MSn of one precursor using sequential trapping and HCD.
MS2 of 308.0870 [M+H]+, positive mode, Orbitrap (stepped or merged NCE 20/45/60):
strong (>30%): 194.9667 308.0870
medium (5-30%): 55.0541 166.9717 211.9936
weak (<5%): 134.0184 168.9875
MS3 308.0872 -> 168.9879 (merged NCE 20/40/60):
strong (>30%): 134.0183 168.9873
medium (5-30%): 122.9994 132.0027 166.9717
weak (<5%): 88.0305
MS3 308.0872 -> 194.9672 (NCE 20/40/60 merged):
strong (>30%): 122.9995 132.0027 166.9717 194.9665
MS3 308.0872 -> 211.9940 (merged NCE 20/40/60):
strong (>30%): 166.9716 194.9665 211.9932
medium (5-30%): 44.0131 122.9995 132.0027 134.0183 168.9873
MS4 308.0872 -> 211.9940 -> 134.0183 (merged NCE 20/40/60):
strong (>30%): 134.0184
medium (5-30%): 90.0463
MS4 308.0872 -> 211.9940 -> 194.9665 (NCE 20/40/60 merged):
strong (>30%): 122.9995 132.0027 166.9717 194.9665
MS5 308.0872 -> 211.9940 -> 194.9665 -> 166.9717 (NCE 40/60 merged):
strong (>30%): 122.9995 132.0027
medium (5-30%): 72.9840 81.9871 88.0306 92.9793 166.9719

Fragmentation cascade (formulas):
C16H19ClNOS+ -(C8H13NO)-> C8H6ClS+
C16H19ClNOS+ -(C7H15N)-> C9H4ClOS+
C16H19ClNOS+ -(C7H12)-> C9H7ClNOS+ -(CHClNO)-> C8H6S+
C16H19ClNOS+ -(C7H12)-> C9H7ClNOS+ -(H3N)-> C9H4ClOS+ -(CO)-> C8H4ClS+
Formula	C16H18ClNOS
Smiles	CC1CCCC(C)N1C(=O)c1sc2ccccc2c1Cl
